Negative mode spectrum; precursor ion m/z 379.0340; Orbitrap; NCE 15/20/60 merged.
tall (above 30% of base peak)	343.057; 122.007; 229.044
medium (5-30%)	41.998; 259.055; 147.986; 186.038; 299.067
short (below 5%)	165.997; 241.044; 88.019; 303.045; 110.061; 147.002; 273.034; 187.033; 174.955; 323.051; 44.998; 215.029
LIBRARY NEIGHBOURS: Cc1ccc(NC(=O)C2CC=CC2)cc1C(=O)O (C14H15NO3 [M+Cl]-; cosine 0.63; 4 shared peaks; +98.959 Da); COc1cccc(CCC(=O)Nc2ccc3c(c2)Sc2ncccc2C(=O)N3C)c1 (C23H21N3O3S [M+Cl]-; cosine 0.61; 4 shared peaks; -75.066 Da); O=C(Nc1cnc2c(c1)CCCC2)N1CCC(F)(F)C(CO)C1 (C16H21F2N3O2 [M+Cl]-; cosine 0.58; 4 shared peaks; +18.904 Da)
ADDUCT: [M+Cl]-
CANDIDATE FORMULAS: C16H18ClFO3S (-0.9 ppm), C14H14F2N2O4S (+1.1 ppm), C16H16Cl2F2N2 (-3.7 ppm), C14H18Cl2N4S (+4.9 ppm); 64 CHNOPSFCl formulas within 5 ppm
FORMULA: C14H14F2N2O4S
DIAGNOSTIC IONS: 41.998 = cyanate
GROUPS: carboxylic acid; amide; thiophene
SMILES: O=C(NC1CCOCCC1(F)F)c1cc2sc(C(=O)O)cc2[nH]1
